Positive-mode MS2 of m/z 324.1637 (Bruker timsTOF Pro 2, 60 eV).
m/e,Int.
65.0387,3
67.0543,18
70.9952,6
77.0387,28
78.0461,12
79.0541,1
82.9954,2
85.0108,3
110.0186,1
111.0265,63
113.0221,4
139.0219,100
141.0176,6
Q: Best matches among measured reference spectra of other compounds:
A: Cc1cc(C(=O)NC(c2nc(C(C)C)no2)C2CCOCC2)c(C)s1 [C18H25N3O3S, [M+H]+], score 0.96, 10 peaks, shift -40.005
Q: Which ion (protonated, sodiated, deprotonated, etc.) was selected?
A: [M+H]+
Q: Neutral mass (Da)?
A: 323.1555
Q: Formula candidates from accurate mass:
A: C17H25NO3S (+2.8 ppm), C13H24F2N3O2P (-3.1 ppm), C11H26N5O2PS (+6.0 ppm), C9H22ClN9O2 (-6.4 ppm), C17H22FNO4 (+9.7 ppm); 25 CHNOPSFCl formulas within 10 ppm
Q: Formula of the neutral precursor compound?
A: C17H25NO3S
Q: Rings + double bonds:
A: 6
Q: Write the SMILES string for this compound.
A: CCOC1CC(O)C12CCN(C(=O)c1cc(C)sc1C)CC2
Q: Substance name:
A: 7-(2,5-dimethylthiophene-3-carbonyl)-3-ethoxy-7-azaspiro[3.5]nonan-1-ol
